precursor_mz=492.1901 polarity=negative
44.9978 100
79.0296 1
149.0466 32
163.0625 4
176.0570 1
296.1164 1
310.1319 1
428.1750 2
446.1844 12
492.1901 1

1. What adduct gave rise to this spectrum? [M+HCOO]-
2. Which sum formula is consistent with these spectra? C24H25N5O4
3. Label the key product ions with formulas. 446.1844 C24H24N5O4-, 163.0625 C7H7N4O-, 149.0466 C6H5N4O-
4. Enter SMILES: COc1cccc(C(O)CN(Cc2ccccc2)C(=O)Cn2cnc3c(cnn3C)c2=O)c1
5. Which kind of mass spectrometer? Orbitrap ID-X
6. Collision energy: merged NCE 15/20/60
